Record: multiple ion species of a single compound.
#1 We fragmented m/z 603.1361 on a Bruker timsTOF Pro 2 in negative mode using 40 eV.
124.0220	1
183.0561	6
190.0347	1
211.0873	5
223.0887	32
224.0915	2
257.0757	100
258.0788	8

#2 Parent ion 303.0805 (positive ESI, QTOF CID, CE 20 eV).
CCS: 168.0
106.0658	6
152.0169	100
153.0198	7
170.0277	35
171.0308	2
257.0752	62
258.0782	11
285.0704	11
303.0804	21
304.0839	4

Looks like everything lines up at 302.0717 from 603.1361 as [2M-H]-, 302.0732 from 303.0805 as [M+H]+ neutral.
Which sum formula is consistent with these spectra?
C15H14N2O3S
Major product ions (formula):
from the [M+H]+ precursor, 285.0704 C15H13N2O2S+; 257.0752 C14H13N2OS+; 152.0169 C7H6NOS+; 106.0658 C7H8N+
Putative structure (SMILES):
O=C(O)Cc1cccc(NC(=O)c2csc(C3CC3)n2)c1
